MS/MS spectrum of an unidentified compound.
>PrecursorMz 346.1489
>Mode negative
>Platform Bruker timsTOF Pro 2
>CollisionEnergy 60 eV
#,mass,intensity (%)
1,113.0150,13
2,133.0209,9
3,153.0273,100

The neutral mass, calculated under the [M-H]- assumption, is 346.1489 + 1.0073 = 347.1562 Da.
formula_candidates=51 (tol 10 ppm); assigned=C17H19F2N5O; error=+1.2 ppm; rdbe=10
Explaining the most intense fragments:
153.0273 C7H3F2N2-, loss of C10H15N3O
133.0209 C7H2FN2-, loss of C10H16FN3O
113.0150 C7HN2-, loss of C10H17F2N3O
For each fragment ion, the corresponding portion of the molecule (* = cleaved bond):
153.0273 *n1cnc2cc(F)c(F)cc21
Verdict: CCn1cc(NC(=O)C(C(C)C)n2cnc3cc(F)c(F)cc32)cn1 (formula C17H19F2N5O).
